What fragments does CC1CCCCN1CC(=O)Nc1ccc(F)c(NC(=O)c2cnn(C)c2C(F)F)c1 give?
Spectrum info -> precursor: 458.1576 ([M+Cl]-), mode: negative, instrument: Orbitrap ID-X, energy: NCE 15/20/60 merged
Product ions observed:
422.180, int 100.0
274.135, int 17.5
263.074, int 13.2
269.047, int 12.8
249.041, int 9.5
243.068, int 7.4
223.062, int 7.1
242.060, int 6.6
290.130, int 6.4
151.030, int 6.3
402.173, int 4.9
135.036, int 4.3
